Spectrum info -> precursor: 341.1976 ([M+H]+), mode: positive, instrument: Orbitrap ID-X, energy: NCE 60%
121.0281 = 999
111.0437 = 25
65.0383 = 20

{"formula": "C19H24N4O2", "fragments": "121.0281 C7H5O2+", "smiles": "CC(C)Oc1ccc(C(=O)N2CCC(n3cc(C4CC4)nn3)C2)cc1"}
